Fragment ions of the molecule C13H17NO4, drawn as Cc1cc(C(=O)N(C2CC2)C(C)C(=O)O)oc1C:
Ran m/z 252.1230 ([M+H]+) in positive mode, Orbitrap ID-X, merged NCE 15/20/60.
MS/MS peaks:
m/z	41.0387	65.0387	67.0543	84.0807	123.0441	206.1181	252.1232
Relative	3	4	38	62	100	3	4
